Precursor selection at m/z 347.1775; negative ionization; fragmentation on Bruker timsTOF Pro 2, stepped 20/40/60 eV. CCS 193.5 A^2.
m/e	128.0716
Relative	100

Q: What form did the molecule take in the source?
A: [M-H]-
Q: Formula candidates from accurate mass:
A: C19H25FN2O3 (-0.4 ppm), C14H25F5N2O2 (+3.3 ppm), C15H21FN8O (+7.3 ppm), C11H26F2N4O6 (+7.9 ppm); 40 CHNOPSFCl formulas within 10 ppm
Q: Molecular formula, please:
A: C19H25FN2O3
Q: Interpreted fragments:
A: 128.0716 C6H10NO2-
Q: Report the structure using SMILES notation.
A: O=C(O)C1CCN(C(=O)NC(c2cccc(F)c2)C2CCCC2)CC1
